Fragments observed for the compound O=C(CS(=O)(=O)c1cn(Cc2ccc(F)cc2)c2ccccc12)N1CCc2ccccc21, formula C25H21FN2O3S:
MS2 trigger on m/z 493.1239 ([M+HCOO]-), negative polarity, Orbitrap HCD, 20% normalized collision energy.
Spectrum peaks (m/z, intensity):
328.0432 100
447.1163 71 C25H20FN2O3S-
44.9977 9
